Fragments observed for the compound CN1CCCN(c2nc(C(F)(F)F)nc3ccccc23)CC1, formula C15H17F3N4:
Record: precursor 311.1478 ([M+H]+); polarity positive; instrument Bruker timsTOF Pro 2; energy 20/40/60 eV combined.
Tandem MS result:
mz 68.995 h 38 ion CF3+
mz 72.081 h 75 ion C4H10N+
mz 78.015 h 206
mz 129.045 h 54 ion C8H5N2+
mz 141.045 h 33 ion C9H5N2+
mz 197.033 h 87 ion C9H4F3N2+
mz 206.053 h 215 ion C10H6F2N3+
mz 226.059 h 536 ion C10H7F3N3+
mz 234.084 h 31 ion C12H10F2N3+
mz 240.075 h 57 ion C11H9F3N3+
mz 254.090 h 590 ion C12H11F3N3+
mz 311.148 h 1000 ion C15H18F3N4+
